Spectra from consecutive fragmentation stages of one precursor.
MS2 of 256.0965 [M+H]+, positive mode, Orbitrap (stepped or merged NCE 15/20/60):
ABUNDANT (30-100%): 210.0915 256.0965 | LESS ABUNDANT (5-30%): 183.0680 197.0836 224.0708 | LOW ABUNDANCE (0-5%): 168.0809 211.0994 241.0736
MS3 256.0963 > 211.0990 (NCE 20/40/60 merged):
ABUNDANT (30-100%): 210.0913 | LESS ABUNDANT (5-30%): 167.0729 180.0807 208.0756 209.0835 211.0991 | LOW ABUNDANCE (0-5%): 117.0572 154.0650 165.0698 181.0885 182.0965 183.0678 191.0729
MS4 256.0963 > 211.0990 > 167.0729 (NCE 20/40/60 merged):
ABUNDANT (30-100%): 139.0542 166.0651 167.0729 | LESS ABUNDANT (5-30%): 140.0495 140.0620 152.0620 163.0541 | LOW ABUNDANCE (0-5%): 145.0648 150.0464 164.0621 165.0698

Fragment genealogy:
C15H14NO3+ -(CHO2)-> C14H13NO+ -(C2H4O)-> C12H9N+
Question: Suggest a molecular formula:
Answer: C15H13NO3
Question: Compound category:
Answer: 1-benzopyrans
Question: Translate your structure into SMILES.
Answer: CC(C(=O)O)c1ccc2c(c1)Cc1cccnc1O2
Question: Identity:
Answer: pranoprofen
